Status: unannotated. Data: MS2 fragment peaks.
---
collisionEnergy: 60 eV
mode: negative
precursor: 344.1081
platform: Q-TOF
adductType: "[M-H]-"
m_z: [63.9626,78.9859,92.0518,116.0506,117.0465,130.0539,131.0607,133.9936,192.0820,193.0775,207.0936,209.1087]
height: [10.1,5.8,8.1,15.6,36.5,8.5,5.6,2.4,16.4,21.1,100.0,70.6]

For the [M-H]- case the neutral comes to 344.1081 + 1.0073 = 345.1154 Da.
We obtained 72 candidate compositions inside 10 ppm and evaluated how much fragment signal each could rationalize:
C17H17ClFN5 -0.8 ppm, 95%
C17H19N3O3S +1.9 ppm, 100%
C12H14F3N7O2 -2.1 ppm, 95%
C11H20N7O2PS +4.9 ppm, 100%
Tied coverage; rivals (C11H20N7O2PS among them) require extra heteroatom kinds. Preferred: C17H19N3O3S, +1.9 ppm, RDBE 10.
Identify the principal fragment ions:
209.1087 C14H13N2-, loss of C3H5NO3S
207.0936 C14H11N2-, loss of C3H7NO3S
193.0775 C13H9N2-, loss of C4H9NO3S
192.0820 C14H10N-, loss of C3H8N2O3S
130.0539 C8H6N2-, loss of C9H12NO3S
117.0465 C7H5N2-, loss of C10H13NO3S
116.0506 C8H6N-, loss of C9H12N2O3S
92.0518 C6H6N-, loss of C11H12N2O3S
63.9626 O2S-, loss of C17H18N3O
Substructure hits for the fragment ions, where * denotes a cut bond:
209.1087 *Nc1ccccc1N1CCc2ccccc21
207.0936 *Nc1ccccc1N1CCc2ccccc21
192.0820 *c1ccccc1N1CCc2ccccc21
116.0506 *N1CCc2ccccc21
Structure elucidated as CS(=O)(=O)NCC(=O)Nc1ccccc1N1CCc2ccccc21; its formula is C17H19N3O3S.
